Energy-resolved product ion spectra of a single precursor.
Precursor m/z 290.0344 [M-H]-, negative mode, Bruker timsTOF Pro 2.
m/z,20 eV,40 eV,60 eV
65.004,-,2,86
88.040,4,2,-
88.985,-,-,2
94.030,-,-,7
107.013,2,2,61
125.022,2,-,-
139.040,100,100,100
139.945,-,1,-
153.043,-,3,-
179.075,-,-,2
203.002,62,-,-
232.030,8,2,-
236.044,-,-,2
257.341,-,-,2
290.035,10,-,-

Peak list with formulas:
203.002 C7H7O5S-, 139.040 C7H7O3-, 107.013 C6H3O2-
From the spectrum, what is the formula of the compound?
C10H13NO7S
SMILES:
COC(=O)c1cc(S(=O)(=O)N(C)CC(=O)O)oc1C
What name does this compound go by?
2-[N-methyl-4-(methoxycarbonyl)-5-methylfuran-2-sulfonamido]acetic acid
